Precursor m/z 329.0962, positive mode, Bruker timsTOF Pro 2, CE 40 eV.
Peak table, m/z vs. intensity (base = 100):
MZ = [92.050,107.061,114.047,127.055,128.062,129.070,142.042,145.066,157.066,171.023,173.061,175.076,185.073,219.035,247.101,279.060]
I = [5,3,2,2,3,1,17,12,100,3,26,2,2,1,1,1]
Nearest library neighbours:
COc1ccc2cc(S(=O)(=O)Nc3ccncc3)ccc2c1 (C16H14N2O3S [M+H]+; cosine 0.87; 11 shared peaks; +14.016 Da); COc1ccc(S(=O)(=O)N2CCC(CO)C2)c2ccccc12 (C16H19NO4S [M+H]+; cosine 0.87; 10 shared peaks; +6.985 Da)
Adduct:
[M+H]+
Exact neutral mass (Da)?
328.0882
Best-fit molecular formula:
C17H16N2O3S
Looking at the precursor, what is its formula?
C17H17N2O3S+
Double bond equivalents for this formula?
11
Which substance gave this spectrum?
6-methoxy-N-[(pyridin-2-yl)methyl]naphthalene-2-sulfonamide
Propose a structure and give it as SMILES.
COc1ccc2cc(S(=O)(=O)NCc3ccccn3)ccc2c1
